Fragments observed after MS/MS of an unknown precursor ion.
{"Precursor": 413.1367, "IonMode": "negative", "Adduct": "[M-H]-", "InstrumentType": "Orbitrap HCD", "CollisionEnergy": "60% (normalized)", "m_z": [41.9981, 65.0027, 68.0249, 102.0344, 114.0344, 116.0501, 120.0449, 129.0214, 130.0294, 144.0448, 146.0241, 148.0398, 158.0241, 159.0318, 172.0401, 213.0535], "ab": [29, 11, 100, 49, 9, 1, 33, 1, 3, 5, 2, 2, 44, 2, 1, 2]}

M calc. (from [M-H]-): 413.1367 + 1.0073 = 414.1440 Da
Even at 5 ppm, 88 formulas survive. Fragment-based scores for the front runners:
C22H18N6O3 -0.1 ppm, 100%
C13H20FN10O3P -0.4 ppm, 100%
C14H20ClFN10O2 -0.8 ppm, 100%
C14H22N8O5S +1.4 ppm, 100%
C17H19ClN10O +1.9 ppm, 100%
Rather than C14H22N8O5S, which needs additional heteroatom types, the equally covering C22H18N6O3 is selected (-0.1 ppm, RDBE 17).
The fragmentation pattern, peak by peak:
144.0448 C9H6NO-, loss of C13H11N5O2
114.0344 C8H4N-, loss of C14H13N5O3
102.0344 C7H4N-, loss of C15H13N5O3
68.0249 C2H2N3-, loss of C20H15N3O3
65.0027 C4HO-, loss of C18H16N6O2
41.9981 CNO-, loss of C21H17N5O2; cyanate
Each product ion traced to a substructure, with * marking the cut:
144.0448 *Cc1ccccc1CNC(*)=O
102.0344 *NCc1ccccc1*
68.0249 *n1cncn1
65.0027 *c1ccco1
Everything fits Cc1noc2nc(-c3ccco3)cc(C(=O)NCc3ccccc3Cn3cncn3)c12, a C22H18N6O3 molecule.
